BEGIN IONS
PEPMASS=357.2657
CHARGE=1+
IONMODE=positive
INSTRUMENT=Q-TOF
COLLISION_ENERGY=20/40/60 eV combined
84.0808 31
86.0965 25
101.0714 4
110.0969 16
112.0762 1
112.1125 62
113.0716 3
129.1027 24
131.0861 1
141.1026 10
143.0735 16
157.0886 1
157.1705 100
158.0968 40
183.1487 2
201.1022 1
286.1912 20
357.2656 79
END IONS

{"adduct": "[M+H]+", "neutral_mass": "356.2576", "formula": "C21H32N4O", "smiles": "C1CCN(CCCN(CC)C(=O)NCCc2c[nH]c3cc(C)ccc23)C1"}
